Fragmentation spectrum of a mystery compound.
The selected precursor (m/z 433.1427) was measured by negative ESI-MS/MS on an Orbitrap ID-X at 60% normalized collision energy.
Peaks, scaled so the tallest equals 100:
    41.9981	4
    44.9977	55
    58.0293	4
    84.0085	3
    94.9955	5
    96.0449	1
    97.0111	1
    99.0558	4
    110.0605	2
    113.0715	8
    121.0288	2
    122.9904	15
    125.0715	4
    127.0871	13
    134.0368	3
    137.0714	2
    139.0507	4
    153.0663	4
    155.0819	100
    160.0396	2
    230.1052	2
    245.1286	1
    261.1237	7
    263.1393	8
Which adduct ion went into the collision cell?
[M+HCOO]-
Monoisotopic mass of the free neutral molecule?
388.1457
Determine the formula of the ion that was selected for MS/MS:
C21H25N2O6S-
Note: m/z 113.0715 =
C5H9N2O-
If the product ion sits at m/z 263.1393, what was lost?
C7H6O3S
Neutral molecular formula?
C20H24N2O4S
Substructure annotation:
amide, alcohol, methoxy, benzene ring, pyrrolidine, thiophene
SMILES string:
COc1ccc(C(O)CNC(=O)C2CCCN2C(=O)Cc2cccs2)cc1
